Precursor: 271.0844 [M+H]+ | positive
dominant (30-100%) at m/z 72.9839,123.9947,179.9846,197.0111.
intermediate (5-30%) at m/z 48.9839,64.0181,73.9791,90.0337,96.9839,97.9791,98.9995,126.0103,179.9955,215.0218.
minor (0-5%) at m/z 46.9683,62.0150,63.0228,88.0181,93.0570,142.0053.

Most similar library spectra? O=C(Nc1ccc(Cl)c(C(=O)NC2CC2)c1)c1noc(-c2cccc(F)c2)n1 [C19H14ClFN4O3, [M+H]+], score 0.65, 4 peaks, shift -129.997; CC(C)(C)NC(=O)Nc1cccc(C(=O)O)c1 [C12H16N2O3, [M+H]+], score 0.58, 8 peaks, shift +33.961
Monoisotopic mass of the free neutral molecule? 270.0771
Which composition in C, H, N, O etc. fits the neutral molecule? C12H15ClN2O3
Elemental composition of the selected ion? C12H16ClN2O3+
Annotate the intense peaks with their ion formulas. 197.0111 C8H6ClN2O2+, 179.9846 C8H3ClNO2+, 123.9947 C6H3ClN+
Detected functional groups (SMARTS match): carboxylic acid; urea; benzene ring; aryl chloride
Identify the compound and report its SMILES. CC(C)(C)NC(=O)Nc1ccc(Cl)c(C(=O)O)c1
Instrument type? Orbitrap ID-X, MSn scans merged into one pseudo-MS2
Which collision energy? NCE 20/30/40/60 merged
